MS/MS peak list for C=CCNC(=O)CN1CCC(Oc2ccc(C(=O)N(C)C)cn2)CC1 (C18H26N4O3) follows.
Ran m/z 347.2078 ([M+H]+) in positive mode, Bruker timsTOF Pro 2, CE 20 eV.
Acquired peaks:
# peak_mz	norm. int.	Ion
96.081	0.23	C6H10N+
127.087	0.07	C6H11N2O+
181.134	1.00	C10H17N2O+
347.209	0.04	C18H27N4O3+
